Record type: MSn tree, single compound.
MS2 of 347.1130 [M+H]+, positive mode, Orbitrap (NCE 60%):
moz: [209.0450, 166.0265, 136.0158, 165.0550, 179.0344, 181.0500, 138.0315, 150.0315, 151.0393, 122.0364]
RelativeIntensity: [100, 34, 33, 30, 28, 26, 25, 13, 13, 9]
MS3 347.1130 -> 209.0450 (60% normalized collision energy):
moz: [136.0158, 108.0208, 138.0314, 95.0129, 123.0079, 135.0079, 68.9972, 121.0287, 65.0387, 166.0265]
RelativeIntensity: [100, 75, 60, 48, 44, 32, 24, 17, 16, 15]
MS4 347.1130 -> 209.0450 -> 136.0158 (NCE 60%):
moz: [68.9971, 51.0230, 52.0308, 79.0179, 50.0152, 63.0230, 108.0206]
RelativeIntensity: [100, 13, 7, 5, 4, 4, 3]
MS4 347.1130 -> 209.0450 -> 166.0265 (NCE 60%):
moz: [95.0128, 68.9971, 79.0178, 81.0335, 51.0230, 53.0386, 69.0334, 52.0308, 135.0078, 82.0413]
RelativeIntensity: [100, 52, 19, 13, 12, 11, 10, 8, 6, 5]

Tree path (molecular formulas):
C18H19O7+ -(C8H10O2)-> C10H9O5+ -(C3H5O2)-> C7H4O3+
C18H19O7+ -(C8H10O2)-> C10H9O5+ -(C2H3O)-> C8H6O4+
{"formula": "C18H18O7", "class": "Benzene and substituted derivatives / Benzophenones", "smiles": "COC(=O)c1cc(O)cc(OC)c1C(=O)c1c(O)cc(C)cc1OC", "name": "Monomethylsulochrin"}
